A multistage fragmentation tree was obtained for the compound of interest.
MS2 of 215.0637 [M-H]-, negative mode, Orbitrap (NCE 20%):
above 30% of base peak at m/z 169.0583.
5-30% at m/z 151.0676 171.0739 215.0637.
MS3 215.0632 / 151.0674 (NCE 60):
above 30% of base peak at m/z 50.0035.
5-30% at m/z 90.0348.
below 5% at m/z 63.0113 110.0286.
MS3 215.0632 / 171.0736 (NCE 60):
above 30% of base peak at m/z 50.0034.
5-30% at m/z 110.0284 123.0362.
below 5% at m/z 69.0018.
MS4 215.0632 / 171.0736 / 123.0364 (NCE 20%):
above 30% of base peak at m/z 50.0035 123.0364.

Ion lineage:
C9H9F2N2O2-, minus CHFO2 gives C8H8FN2-
C9H9F2N2O2-, minus CO2 gives C8H9F2N2-, minus C2H5F gives C6H4FN2-
FORMULA: C9H10F2N2O2
SMILES: FC(F)c1nc2n(c1C(=O)O)CCCC2
